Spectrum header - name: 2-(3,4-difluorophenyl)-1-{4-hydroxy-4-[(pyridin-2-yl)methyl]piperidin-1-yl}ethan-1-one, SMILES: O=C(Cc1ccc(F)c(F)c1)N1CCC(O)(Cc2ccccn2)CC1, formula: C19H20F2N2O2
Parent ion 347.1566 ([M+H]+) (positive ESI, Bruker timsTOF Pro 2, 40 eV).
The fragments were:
82.0660|3 (C5H8N+)
93.0582|7
117.0581|7
127.0363|8 (C7H5F2+)
130.0662|15
143.0739|12
144.0812|5 (C10H10N+)
146.0972|36
156.0813|3 (C11H10N+)
158.0971|100
Ion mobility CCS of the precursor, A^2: 173.3
